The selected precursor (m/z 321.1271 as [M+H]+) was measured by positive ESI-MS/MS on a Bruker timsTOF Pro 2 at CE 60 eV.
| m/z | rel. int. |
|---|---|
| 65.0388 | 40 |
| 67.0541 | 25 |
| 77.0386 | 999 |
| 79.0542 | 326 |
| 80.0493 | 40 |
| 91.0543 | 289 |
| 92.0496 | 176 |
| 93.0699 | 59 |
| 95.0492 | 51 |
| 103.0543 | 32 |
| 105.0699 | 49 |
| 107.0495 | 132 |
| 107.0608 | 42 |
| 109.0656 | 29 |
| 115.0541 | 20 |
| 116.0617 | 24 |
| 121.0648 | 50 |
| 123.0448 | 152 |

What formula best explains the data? C16H20N2O3S. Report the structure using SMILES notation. CCCOc1ccc(S(=O)(=O)NCc2ccccn2)cc1C. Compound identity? 3-methyl-4-propoxy-N-[(pyridin-2-yl)methyl]benzene-1-sulfonamide.
